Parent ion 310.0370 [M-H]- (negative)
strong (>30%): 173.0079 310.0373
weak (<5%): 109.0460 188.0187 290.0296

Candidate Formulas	C11H12F3NO4S (+1.2 ppm), C10H10F4N3O2P (-1.3 ppm), C11H10ClF4N3O (-1.9 ppm), C8H11ClFN5O5 (+3.2 ppm), C7H12ClFN7O2P (-6.4 ppm); 69 CHNOPSFCl formulas within 10 ppm
Formula	C11H12F3NO4S
Smiles	Cc1ccc(S(=O)(=O)NC(CC(F)F)C(=O)O)cc1F
Name	4,4-difluoro-2-(3-fluoro-4-methylbenzenesulfonamido)butanoic acid
Instrument	Bruker timsTOF Pro 2
Collision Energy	20 eV
Ccs	160.8
